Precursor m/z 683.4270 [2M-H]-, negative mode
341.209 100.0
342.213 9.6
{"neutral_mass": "342.2168", "formula": "C18H26N6O", "fragments": "341.209 C18H25N6O-", "instrument": "Bruker timsTOF Pro 2", "collision_energy": "20 eV", "ccs": "269.1"}
